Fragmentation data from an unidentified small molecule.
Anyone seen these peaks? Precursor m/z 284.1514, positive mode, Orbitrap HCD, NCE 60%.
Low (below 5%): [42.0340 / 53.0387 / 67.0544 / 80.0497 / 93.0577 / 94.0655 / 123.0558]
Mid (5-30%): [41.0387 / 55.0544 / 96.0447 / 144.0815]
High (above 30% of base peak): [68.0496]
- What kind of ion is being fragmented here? [M+H]+
- Monoisotopic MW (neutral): 283.1433
- Precursor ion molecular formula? C15H18N5O+
- Assign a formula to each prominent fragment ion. 96.0447 C5H6NO+; 80.0497 C5H6N+; 68.0496 C4H6N+; 42.0340 C2H4N+
- Give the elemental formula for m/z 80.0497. C5H6N+
- Assign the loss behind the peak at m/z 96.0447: C10H12N4
- Predicted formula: C15H17N5O
- Hydrogen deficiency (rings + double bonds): 10
- Notes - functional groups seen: aniline nitrogen, benzene ring
- Deduced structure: Cc1nc(Cn2cc(CN(C)c3ccccc3)nn2)co1
